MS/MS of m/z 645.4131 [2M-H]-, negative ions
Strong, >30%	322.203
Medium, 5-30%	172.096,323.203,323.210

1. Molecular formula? C18H29NO4
2. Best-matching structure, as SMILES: CC1(C)CCC(=CC(=O)NCC(C(=O)O)C2CCOCC2)CC1
3. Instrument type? Bruker timsTOF Pro 2
4. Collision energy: 40 eV
5. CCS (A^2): 259.6
